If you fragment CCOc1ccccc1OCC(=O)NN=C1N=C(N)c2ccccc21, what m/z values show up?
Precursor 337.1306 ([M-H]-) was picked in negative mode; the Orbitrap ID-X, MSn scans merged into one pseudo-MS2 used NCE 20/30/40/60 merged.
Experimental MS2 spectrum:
40.0191 (0.05)[C2H2N-] 41.9983 (0.16)[CNO-]
71.0249 (0.05)[C2H3N2O-] 91.0190 (0.06)[C6H3O-]
102.0347 (0.15)[C7H4N-] 108.0216 (0.63)[C6H4O2-]
109.0294 (1.00)[C6H5O2-] 137.0606 (0.42)[C8H9O2-]
143.0487 (0.12)[C8H5N3-] 143.0614 (0.53)[C9H7N2-]
147.0561 (0.05)[C8H7N2O-] 158.0593 (0.10)[C8H6N4-]
159.0674 (0.40)[C8H7N4-] 199.0623 (0.58)[C10H7N4O-]
337.1310 (0.61)[C18H17N4O3-]
